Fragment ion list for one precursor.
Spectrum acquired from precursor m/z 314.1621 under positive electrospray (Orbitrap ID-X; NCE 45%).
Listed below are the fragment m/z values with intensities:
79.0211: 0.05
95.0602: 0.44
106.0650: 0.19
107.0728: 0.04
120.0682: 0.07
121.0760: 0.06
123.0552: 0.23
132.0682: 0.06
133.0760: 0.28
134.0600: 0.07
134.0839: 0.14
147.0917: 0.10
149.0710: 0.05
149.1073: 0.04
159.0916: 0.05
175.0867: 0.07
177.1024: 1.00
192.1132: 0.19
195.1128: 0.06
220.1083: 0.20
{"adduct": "[M+H]+", "formula": "C16H19N5O2", "smiles": "Cc1cc(C(=O)NCc2cccc(N3CCOCC3)n2)cnn1"}
